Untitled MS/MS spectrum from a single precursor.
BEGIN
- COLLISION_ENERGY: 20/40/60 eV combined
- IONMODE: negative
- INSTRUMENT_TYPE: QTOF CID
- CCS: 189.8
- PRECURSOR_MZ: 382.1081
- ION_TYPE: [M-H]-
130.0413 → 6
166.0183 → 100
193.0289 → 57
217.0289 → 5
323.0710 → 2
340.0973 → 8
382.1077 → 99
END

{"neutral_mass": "383.1149", "precursor_ion": "C19H17ClN5O2-", "fragments": "340.0973 C17H15ClN5O-; 217.0289 C10H6ClN4-; 193.0289 C8H6ClN4-", "neutral_losses": "C2H2O (ketene) to 340.0973", "formula": "C19H18ClN5O2", "rdbe": "13", "groups": "amide, benzene ring, aryl chloride", "smiles": "C(CC(=O)Nc1cc(Cl)ccc1-n1cncn1)(NC(C)=O)c1ccccc1"}
